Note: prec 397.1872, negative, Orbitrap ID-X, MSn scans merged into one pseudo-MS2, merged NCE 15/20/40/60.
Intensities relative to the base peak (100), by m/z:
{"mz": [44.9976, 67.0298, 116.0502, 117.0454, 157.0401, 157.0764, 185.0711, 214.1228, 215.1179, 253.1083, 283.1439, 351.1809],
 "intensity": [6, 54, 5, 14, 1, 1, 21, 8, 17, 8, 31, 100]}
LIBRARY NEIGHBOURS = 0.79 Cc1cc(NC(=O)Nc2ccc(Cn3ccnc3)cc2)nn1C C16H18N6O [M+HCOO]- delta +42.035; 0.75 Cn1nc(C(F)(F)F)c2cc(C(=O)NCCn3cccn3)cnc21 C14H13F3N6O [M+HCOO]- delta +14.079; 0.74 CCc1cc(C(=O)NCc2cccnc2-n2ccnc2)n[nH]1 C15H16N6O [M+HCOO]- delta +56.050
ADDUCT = [M+HCOO]-
NEUTRAL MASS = 352.1899
FORMULA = C20H24N4O2
NEUTRAL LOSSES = CH2O2 (formic acid from the adduct) to 351.1809
SMILES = CC(C)(C)CC(=O)Nc1ccc(-c2nc(Cn3cccn3)c(C)o2)cc1
NAME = 3,3-DIMETHYL-N-(4-{5-METHYL-4-[(1H-PYRAZOL-1-YL)METHYL]-1,3-OXAZOL-2-YL}PHENYL)BUTANAMIDE
